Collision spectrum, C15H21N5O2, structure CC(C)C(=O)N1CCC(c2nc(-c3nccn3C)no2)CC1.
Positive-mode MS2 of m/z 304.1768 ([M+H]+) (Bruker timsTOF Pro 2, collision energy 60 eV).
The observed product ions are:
mz_values = [81.0457, 82.0408, 82.0654, 84.0817, 93.0580, 94.0405, 94.0660, 96.0563, 108.0564, 112.0769, 123.0672, 124.0516]
intensity_values = [0.02, 0.03, 0.04, 0.20, 0.03, 0.05, 0.13, 0.05, 0.07, 0.09, 1.00, 0.08]
ion = ["C4H5N2+", "", "C5H8N+", "C5H10N+", "C6H7N+", "", "C6H8N+", "", "", "C6H10NO+", "C5H7N4+", ""]
CCS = 164.6
